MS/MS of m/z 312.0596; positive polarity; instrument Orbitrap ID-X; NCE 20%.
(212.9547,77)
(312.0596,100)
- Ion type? [M+H]+
- Which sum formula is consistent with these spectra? C14H18BrNO2
- Which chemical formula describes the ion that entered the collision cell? C14H19BrNO2+
- Major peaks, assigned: 212.9547 C8H6BrO2+
- What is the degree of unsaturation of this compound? 6
- Which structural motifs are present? amide; methoxy; benzene ring; aryl bromide
- Tentative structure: COc1ccc(Br)cc1C(=O)N1CCCCCC1
